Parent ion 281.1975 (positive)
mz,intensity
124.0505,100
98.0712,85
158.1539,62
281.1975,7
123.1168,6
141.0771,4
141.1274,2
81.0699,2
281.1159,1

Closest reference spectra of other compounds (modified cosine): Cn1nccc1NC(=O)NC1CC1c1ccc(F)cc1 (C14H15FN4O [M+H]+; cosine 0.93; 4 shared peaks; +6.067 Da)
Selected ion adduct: [M+H]+
Formulas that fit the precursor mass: C14H24N4O2 (+1.1 ppm), C11H25FN4O3 (-3.0 ppm), C12H29N2O3P (-4.8 ppm); 4 CHNOPSFCl formulas within 5 ppm
What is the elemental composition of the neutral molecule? C14H24N4O2
Determine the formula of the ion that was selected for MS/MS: C14H25N4O2+
Which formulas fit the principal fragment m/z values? 158.1539 C9H20NO+, 141.0771 C5H9N4O+, 124.0505 C5H6N3O+, 123.1168 C9H15+, 98.0712 C4H8N3+
Q: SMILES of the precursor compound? Cn1nccc1NC(=O)NC(C)(CO)C1CCCCC1
Identify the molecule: 1-(2-cyclohexyl-1-hydroxypropan-2-yl)-3-(1-methyl-1H-pyrazol-5-yl)urea
Which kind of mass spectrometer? Orbitrap ID-X
Collision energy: NCE 20
